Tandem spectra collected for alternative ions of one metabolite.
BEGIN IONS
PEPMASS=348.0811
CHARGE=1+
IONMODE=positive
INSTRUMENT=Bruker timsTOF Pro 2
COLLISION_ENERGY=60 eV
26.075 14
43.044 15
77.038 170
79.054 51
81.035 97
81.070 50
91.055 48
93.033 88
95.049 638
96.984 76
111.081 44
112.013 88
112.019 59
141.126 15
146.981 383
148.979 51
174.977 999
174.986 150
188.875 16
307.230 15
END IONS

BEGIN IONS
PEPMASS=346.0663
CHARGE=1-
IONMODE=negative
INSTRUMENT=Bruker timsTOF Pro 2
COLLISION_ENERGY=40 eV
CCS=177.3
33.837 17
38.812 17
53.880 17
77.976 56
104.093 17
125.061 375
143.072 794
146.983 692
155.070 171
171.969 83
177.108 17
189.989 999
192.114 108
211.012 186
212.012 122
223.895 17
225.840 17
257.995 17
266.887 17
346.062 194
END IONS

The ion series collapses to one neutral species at 347.0738 from 348.0811 as [M+H]+, 347.0736 from 346.0663 as [M-H]-.
Elemental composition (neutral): C15H16ClF2NO4. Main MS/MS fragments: from the [M+H]+ precursor, 174.977 C7H2ClF2O+, 146.981 C6H2ClF2+, 95.049 C6H7O+, 93.033 C6H5O+, 77.038 C6H5+. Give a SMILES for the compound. O=C(NCC(C(=O)O)C1CCOCC1)c1cc(F)c(F)cc1Cl.
